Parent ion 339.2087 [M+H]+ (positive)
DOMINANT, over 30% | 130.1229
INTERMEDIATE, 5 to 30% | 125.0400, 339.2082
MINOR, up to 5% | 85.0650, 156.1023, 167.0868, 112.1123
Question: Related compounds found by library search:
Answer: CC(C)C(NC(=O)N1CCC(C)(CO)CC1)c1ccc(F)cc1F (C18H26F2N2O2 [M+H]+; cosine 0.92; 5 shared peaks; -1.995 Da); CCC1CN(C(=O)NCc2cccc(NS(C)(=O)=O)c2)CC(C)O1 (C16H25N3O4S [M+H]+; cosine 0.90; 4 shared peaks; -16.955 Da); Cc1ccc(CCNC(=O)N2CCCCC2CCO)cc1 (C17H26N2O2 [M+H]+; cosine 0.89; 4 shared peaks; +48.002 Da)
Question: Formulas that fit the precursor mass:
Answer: C20H31ClO2 (+0.5 ppm), C13H31ClN6S (-1.5 ppm), C18H27FN2O3 (+2.5 ppm), C13H28ClFN6O (+5.1 ppm), C21H26N2O2 (+5.9 ppm); 30 CHNOPSFCl formulas within 10 ppm
Question: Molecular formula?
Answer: C18H27FN2O3
Question: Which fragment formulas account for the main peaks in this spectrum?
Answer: 156.1023 C8H14NO2+, 130.1229 C7H16NO+, 125.0400 C7H6FO+, 85.0650 C5H9O+
Question: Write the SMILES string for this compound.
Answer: O=C(NCc1ccc(OC(C)C)c(F)c1)N(CC)CC1CCCO1
Question: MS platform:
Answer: Bruker timsTOF Pro 2
Question: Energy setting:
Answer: 20 eV
Question: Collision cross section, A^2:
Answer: 189.1
